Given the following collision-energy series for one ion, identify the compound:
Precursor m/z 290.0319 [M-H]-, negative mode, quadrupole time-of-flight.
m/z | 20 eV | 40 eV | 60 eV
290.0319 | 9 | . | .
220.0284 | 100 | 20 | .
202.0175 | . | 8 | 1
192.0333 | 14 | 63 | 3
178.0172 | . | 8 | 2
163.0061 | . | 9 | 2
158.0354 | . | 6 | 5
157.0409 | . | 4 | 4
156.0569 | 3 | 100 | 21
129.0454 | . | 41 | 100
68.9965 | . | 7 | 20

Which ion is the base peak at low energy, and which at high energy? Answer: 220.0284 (C10H7ClN3O-) and 129.0454 (C8H5N2-), respectively.
1. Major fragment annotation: 220.0284 C10H7ClN3O-; 192.0333 C9H7ClN3-; 156.0569 C9H6N3-; 129.0454 C8H5N2-; 68.9965 CF3-
2. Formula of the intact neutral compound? C11H9ClF3N3O
3. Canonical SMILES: OC(CNc1ccc2cc(Cl)cnc2n1)C(F)(F)F
4. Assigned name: (2R)-3-[(6-chloro-1,8-naphthyridin-2-yl)amino]-1,1,1-trifluoropropan-2-ol
